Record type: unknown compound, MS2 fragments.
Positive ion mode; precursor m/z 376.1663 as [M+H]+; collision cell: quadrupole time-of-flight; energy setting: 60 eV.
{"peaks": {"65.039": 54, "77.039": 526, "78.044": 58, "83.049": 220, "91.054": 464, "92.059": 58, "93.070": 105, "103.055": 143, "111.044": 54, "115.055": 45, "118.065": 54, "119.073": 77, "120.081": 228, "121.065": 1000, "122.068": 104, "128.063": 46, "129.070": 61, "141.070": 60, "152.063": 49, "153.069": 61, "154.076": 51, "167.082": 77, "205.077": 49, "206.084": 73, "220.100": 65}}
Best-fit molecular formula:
C22H21N3O3
Translate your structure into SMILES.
O=C(O)C12CC(C(=O)NCc3cccc(Cn4cnc5ccccc54)c3)(C1)C2
